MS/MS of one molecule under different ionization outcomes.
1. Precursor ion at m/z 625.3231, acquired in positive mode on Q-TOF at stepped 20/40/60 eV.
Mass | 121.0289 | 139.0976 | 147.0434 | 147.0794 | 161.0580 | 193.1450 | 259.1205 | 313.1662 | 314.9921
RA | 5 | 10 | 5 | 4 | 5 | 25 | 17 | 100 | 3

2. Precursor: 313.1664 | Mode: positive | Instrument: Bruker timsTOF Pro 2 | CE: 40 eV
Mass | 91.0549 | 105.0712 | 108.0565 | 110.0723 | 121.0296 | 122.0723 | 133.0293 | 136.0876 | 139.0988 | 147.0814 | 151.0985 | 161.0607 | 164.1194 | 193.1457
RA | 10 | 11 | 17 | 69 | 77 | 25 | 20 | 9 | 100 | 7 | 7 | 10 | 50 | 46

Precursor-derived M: 312.1579 from 625.3231 as [2M+H]+; 312.1591 from 313.1664 as [M+H]+.
1. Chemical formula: C17H20N4O2
2. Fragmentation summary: from the [M+H]+ precursor, 139.0988 C6H11N4+, 133.0293 C8H5O2+, 122.0723 C6H8N3+, 121.0296 C7H5O2+, 110.0723 C5H8N3+
3. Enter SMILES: O=C(NCc1nncn1C1CC1)c1ccccc1OCC1CC1
